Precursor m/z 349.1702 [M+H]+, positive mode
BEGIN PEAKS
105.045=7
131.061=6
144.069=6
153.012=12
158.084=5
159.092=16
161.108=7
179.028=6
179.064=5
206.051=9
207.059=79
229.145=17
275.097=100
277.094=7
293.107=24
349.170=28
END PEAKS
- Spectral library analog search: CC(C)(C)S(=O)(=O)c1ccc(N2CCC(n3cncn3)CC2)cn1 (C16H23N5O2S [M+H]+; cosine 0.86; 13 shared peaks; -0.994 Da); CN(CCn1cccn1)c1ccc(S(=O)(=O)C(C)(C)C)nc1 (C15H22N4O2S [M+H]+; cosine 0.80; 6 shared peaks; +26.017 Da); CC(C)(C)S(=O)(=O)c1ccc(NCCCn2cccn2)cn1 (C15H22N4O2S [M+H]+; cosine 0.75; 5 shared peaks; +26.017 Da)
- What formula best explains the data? C17H24N4O2S
- Any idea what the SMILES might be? CC(C)(C)S(=O)(=O)c1ccc(N2CCC(n3cccn3)CC2)cn1
- Instrument: Bruker timsTOF Pro 2
- Energy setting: stepped 20/40/60 eV
- CCS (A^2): 185.1
